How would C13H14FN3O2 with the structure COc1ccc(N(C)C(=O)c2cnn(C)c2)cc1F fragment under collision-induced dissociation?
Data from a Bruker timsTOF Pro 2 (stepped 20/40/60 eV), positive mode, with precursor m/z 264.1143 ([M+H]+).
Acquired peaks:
strong [>30%]: 109.040 [C5H5N2O+]
medium [5-30%]: 264.115 [C13H15FN3O2+] 182.062 [C9H9FNO2+] 154.067 [C8H9FNO+]
weak [<5%]: 139.043 [C7H6FNO+] 82.029
